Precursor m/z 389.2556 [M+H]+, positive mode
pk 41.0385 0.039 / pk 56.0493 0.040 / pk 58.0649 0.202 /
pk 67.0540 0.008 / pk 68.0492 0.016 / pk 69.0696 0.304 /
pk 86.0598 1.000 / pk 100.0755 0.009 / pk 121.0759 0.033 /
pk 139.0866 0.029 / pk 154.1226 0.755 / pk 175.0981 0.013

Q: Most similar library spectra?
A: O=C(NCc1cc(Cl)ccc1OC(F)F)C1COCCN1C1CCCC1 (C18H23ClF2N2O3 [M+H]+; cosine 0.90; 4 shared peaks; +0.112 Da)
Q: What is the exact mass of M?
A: 388.2474
Q: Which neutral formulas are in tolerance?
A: C12H34FN8O3P (+2.0 ppm), C21H32N4O3 (+2.3 ppm), C20H37ClN2O3 (-2.4 ppm); 19 CHNOPSFCl formulas within 5 ppm
Q: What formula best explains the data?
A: C21H32N4O3
Q: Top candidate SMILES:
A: N1(C(=O)C2COCCN2CC2CCC2)CCC(Oc2cccnc2N(C)C)C1
Q: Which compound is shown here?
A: 3-({1-[4-(cyclobutylmethyl)morpholine-3-carbonyl]pyrrolidin-3-yl}oxy)-N,N-dimethylpyridin-2-amine
Q: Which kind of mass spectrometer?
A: Orbitrap ID-X
Q: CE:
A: NCE 60%
